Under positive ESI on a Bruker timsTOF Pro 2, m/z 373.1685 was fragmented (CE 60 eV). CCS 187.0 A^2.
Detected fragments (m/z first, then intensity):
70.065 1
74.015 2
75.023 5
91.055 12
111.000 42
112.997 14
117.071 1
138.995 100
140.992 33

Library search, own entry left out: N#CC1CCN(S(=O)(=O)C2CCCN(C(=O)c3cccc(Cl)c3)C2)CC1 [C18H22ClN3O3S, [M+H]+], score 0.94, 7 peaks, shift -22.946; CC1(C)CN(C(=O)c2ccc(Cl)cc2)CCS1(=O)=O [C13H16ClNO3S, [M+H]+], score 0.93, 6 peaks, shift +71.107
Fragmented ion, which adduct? [M+H]+
Formulas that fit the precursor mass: C18H26ClFN2O3 (-1.0 ppm), C21H25ClN2O2 (+2.1 ppm), C14H19F3N8O (-5.8 ppm), C14H22ClFN8O (+6.2 ppm), C16H27F3O4S (+8.1 ppm); 82 CHNOPSFCl formulas within 10 ppm
Write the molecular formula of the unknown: C21H25ClN2O2
Q: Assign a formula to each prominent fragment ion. 138.995 C7H4ClO+; 111.000 C6H4Cl+; 91.055 C7H7+; 75.023 C6H3+
Is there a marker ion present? 91.055 = benzyl/tropylium
Identify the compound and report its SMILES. O=C(c1ccccc1Cl)N1CCC(NCC(O)Cc2ccccc2)CC1
